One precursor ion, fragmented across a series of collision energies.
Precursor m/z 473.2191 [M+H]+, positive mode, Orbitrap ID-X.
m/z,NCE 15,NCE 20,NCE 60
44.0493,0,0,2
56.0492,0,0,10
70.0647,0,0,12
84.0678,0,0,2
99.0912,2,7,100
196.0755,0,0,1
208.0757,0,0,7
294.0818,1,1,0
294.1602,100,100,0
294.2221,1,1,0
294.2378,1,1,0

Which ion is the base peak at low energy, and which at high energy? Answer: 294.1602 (C18H20N3O+) and 99.0912 (C5H11N2+), respectively.
fragments: 294.1602 C18H20N3O+, 99.0912 C5H11N2+, 70.0647 C4H8N+
formula: C27H28N4O4
smiles: COc1ccc(NC(=O)N2CCN(Cc3nc4cc(-c5ccccc5)ccc4o3)CC2)c(OC)c1
